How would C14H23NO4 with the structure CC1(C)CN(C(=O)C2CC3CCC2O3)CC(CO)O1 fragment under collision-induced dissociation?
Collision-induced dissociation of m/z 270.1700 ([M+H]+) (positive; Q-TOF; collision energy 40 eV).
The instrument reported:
strong (>30%): 77.0392 [C6H5+] 79.0548 [C6H7+] 146.1179 [C7H16NO2+]
medium (5-30%): 73.0654 [C4H9O+] 81.0340 [C5H5O+] 81.0705 [C6H9+] 84.0813 [C5H10N+] 86.0969 [C5H12N+] 97.0653 [C6H9O+] 98.0970 [C6H12N+] 107.0496 [C7H7O+] 110.0967 [C7H12N+] 128.1073 [C7H14NO+] 172.0972 [C8H14NO3+] 252.1598 [C14H22NO3+] 270.1707 [C14H24NO4+]
